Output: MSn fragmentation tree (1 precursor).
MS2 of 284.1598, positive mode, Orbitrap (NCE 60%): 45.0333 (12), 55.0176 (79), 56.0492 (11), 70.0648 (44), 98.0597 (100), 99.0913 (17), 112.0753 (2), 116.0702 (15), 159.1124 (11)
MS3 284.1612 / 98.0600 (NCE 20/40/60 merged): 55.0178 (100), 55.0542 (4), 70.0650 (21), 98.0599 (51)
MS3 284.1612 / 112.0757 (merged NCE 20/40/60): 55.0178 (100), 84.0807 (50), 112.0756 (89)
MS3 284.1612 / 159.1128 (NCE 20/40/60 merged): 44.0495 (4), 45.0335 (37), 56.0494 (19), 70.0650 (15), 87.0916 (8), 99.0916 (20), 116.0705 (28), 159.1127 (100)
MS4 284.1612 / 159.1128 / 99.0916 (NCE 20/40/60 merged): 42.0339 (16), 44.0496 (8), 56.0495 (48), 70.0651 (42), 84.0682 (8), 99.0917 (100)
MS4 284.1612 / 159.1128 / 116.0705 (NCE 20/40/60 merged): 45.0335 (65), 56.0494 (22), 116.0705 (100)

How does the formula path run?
C13H22N3O4+, minus C8H14N2O3 gives C5H8NO+
C13H22N3O4+, minus C7H12N2O3 gives C6H10NO+
C13H22N3O4+, minus C6H7NO2 gives C7H15N2O2+, minus C2H4O2 gives C5H11N2+
C13H22N3O4+, minus C6H7NO2 gives C7H15N2O2+, minus C2H5N gives C5H10NO2+
ADDUCT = [M+H]+
FORMULA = C13H21N3O4
SMILES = C1CCC(=O)NC1C(=O)N1CCN(C(=O)COC)CC1
